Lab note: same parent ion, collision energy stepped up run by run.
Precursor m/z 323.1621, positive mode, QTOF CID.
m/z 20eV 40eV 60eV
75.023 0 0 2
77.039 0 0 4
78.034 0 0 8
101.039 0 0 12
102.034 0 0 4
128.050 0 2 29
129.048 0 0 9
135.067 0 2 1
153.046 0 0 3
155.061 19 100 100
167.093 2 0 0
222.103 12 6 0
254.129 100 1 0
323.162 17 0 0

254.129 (C15H16N3O+) dominates at low energy and 155.061 (C10H7N2+) at high energy.
State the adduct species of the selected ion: [M+H]+. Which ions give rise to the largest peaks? 254.129 C15H16N3O+, 222.103 C14H12N3+, 155.061 C10H7N2+, 128.050 C9H6N+, 101.039 C8H5+. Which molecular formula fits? C17H18N6O. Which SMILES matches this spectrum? COC1CC(c2ncn[nH]2)N(Cc2cn3ccccc3c2C#N)C1.
